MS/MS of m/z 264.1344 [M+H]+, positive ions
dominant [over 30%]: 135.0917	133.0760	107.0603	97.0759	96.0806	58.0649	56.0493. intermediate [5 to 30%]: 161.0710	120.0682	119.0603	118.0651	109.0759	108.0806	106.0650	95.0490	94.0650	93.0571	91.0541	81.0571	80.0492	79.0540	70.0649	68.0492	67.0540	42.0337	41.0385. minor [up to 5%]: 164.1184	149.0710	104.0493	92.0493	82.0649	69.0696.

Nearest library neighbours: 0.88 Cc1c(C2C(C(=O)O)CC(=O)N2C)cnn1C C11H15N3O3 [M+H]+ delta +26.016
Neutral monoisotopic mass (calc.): 263.1270
Assigned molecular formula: C13H17N3O3
Which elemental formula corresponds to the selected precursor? C13H18N3O3+
Functional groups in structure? carboxylic acid, lactam, pyrazole
Identify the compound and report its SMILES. Cc1c(C2C(C(=O)O)CC(=O)N2C2CC2)cnn1C
Instrument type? Orbitrap ID-X
CE: NCE 60%
